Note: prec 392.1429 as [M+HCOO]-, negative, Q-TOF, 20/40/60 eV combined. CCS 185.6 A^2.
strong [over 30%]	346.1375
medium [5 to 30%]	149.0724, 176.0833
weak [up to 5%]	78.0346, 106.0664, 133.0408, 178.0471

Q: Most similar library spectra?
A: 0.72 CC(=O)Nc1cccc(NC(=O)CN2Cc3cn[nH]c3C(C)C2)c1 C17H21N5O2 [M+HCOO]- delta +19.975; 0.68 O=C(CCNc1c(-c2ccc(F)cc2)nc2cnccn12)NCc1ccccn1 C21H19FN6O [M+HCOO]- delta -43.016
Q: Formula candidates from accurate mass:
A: C10H21ClF3N7O (-0.4 ppm), C18H19F2N3O2 (+0.5 ppm), C11H27FN3O4PS (+0.9 ppm), C23H22ClN (+1.8 ppm), C10H24ClF2N7S (-6.8 ppm); 61 CHNOPSFCl formulas within 10 ppm
Q: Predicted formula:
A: C18H19F2N3O2
Q: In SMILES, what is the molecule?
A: O=C(CN1CC(O)CC1c1ccc(F)c(F)c1)NCc1cccnc1
